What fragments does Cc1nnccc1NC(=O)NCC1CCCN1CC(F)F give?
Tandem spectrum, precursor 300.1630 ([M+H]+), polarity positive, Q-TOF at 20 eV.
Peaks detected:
Masse 110.0719 Int. 15 | Masse 136.0510 Int. 100 <C6H6N3O+> | Masse 148.0938 Int. 69 <C7H12F2N+> | Masse 165.1202 Int. 92 <C7H15F2N2+> | Masse 191.0995 Int. 14 <C8H13F2N2O+> | Masse 300.1643 Int. 22 <C13H20F2N5O+>
